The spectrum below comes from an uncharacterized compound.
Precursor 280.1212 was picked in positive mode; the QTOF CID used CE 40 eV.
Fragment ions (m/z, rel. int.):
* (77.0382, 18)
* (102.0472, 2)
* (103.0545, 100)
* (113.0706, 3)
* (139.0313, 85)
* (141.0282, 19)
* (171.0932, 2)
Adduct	[M+H]+
Neutral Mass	279.1138
Precursor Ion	C14H19ClN3O+
Fragments	139.0313 C8H8Cl+; 103.0545 C8H7+; 77.0382 C6H5+
Formula	C14H18ClN3O
Smiles	CCCc1noc(CNC(C)c2ccccc2Cl)n1
Name	[1-(2-chlorophenyl)ethyl][(3-propyl-1,2,4-oxadiazol-5-yl)methyl]amine
